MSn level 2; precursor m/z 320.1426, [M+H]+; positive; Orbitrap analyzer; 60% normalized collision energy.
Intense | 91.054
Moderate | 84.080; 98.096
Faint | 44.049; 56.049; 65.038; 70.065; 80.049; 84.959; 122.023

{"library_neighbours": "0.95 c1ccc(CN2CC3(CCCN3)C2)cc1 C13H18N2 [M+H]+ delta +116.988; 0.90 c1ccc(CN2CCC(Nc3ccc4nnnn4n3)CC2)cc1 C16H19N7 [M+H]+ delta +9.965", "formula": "C16H21N3O2S", "fragments": "98.096 C6H12N+, 91.054 C7H7+, 84.080 C5H10N+", "smiles": "CC1CCCN(S(=O)(=O)c2cnn(Cc3ccccc3)c2)C1"}
